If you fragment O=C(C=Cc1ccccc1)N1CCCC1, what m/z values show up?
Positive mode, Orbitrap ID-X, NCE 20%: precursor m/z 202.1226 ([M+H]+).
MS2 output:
72.080,7;
98.060,4;
131.049,41;
202.123,100
